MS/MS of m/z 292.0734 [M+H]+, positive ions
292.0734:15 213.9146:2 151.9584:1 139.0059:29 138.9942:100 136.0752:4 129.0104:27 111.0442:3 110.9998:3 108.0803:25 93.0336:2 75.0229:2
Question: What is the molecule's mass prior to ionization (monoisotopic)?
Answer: 291.0662
Question: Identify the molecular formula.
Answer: C15H14ClNO3
Question: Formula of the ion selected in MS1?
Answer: C15H15ClNO3+
Question: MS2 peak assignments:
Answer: 138.9942 C7H4ClO+; 136.0752 C8H10NO+; 108.0803 C7H10N+
Question: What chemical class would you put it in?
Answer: Organooxygen compounds / Carbonyl compounds
Question: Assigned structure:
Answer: Cc1cc(CC(=O)O)n(C)c1C(=O)c1ccc(Cl)cc1
Question: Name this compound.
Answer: zomepirac
Question: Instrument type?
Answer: Orbitrap ID-X
Question: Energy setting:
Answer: stepped or merged NCE 15/20/30/60
